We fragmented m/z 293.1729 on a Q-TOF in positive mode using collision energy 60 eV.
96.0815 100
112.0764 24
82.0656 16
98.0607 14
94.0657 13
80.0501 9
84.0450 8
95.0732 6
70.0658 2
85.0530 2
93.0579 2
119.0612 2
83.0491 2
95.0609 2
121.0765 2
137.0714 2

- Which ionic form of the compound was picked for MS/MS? [M+H]+
- Monoisotopic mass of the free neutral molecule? 292.1648
- Formula: C13H20N6O2
- Rings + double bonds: 7
- Deduced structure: CCCc1nc(CN2CCC(O)(Cn3ccnn3)C2)no1
